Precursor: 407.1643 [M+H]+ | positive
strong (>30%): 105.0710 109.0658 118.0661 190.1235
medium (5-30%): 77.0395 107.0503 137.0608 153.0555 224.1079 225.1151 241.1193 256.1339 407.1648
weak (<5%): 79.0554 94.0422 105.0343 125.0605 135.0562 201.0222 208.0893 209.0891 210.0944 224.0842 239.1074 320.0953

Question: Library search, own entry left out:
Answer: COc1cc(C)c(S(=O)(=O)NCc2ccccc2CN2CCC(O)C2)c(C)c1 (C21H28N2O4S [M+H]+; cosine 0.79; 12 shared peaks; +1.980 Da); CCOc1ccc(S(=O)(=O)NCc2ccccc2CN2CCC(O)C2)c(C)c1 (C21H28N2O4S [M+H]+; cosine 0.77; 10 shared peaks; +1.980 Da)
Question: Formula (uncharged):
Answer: C20H26N2O5S
Question: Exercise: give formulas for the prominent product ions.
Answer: 190.1235 C12H16NO+, 137.0608 C8H9O2+, 118.0661 C8H8N+, 109.0658 C7H9O+, 105.0710 C8H9+
Question: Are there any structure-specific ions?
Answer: 77.0395 = phenyl
Question: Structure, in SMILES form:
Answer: O(C)c1ccc(OC)cc1S(=O)(=O)NCc1ccccc1CN1CCC(O)C1
Question: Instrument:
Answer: Bruker timsTOF Pro 2
Question: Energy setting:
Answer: 40 eV
Question: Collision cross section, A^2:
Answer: 192.1
